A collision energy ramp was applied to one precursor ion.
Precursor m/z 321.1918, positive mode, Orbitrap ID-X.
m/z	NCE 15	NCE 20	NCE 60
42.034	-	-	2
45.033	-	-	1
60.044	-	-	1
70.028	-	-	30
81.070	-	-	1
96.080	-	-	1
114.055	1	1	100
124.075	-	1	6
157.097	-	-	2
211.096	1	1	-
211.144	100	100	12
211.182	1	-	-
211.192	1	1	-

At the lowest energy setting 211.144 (C11H19N2O2+) is the base peak; at the highest, 114.055 (C5H8NO2+) is.
Which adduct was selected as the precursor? [M+H]+. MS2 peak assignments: 211.144 C11H19N2O2+; 114.055 C5H8NO2+; 70.028 C3H4NO+. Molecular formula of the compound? C16H24N4O3. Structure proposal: Cc1cnc(OCC2CCCN(C(=O)N3CCOCC3)C2)nc1.
